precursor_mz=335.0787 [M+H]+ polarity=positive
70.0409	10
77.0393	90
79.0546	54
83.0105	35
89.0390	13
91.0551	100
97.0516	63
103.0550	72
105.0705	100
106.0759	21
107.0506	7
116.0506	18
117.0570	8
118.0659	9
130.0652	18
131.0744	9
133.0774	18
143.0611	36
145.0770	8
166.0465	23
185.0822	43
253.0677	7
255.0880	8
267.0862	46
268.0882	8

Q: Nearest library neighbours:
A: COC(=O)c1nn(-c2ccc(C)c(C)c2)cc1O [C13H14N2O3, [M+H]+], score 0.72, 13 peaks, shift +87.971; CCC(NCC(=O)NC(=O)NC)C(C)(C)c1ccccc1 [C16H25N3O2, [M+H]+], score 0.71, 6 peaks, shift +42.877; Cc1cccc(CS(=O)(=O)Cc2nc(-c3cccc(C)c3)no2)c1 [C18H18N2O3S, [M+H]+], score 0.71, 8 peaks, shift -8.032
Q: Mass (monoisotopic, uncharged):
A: 334.0711
Q: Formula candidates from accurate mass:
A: C12H13F3N4O2S (+0.9 ppm), C15H12F2N4OS (+4.3 ppm), C12H16F2N4OS2 (-5.8 ppm), C8H20Cl2N6O2S (-9.4 ppm); 99 CHNOPSFCl formulas within 10 ppm
Q: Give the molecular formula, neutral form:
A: C12H13F3N4O2S
Q: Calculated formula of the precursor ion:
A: C12H14F3N4O2S+
Q: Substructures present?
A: sulfonamide, benzene ring, trifluoromethyl
Q: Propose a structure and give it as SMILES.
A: Cc1ccc(C)c(S(=O)(=O)Nc2ncn(CC(F)(F)F)n2)c1
Q: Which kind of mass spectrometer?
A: Bruker timsTOF Pro 2
Q: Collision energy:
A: 60 eV
Q: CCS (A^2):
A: 171.1
